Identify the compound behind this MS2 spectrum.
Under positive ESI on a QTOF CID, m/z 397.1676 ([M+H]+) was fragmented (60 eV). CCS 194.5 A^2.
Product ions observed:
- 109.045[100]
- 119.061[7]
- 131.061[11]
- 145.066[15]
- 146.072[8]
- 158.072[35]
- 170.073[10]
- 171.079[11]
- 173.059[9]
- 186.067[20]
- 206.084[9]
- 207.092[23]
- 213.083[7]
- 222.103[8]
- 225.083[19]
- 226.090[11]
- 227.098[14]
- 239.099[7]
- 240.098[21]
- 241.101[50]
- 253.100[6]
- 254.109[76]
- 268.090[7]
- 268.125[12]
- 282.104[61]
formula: C21H21FN4O3
smiles: CC(=O)N1CC(OCC(=O)Nc2ccc3[nH]c(Cc4ccccc4F)nc3c2)C1
